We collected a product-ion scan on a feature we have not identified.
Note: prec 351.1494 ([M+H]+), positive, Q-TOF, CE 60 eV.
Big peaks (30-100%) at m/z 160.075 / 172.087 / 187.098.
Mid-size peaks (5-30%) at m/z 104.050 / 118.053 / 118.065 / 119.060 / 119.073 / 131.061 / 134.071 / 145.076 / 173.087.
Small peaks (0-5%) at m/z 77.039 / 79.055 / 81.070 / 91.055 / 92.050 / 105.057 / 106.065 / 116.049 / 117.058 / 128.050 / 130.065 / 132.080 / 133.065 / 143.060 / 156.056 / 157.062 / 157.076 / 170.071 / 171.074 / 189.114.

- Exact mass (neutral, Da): 350.1413
- What's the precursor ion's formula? C16H23N4O3S+
- Annotation, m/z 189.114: C10H13N4+
- Chemical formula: C16H22N4O3S
- Degree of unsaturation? 8
- Give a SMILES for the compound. CCn1cnnc1-c1ccccc1NS(=O)(=O)CC1CCCCO1
